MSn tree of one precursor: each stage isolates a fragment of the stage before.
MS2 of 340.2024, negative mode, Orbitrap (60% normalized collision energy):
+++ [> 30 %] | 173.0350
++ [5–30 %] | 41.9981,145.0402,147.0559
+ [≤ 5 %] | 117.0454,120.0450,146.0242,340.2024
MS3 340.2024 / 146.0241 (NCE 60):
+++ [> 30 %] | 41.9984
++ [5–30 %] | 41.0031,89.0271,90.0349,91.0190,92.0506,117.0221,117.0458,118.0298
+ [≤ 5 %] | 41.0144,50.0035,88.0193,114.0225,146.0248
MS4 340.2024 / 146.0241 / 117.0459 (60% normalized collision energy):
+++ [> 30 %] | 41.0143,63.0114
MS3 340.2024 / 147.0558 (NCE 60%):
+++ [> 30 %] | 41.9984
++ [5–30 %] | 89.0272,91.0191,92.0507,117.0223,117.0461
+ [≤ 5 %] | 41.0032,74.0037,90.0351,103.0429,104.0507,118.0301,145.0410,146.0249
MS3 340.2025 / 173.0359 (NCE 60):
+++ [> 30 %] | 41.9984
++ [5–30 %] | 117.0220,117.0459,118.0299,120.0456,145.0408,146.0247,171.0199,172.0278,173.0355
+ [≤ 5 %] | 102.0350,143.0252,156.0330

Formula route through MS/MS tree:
C20H26N3O2-, minus C12H22N2 gives C8H4NO2-
C20H26N3O2-, minus C12H19NO gives C8H7N2O-
C20H26N3O2-, minus C11H21N gives C9H5N2O2-
1. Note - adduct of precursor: [M-H]-
2. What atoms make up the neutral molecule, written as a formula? C20H27N3O2
3. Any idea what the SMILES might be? C1CCCC2(C1)CCCN(C(=O)Nc1cccc3c1CNC3=O)CC2
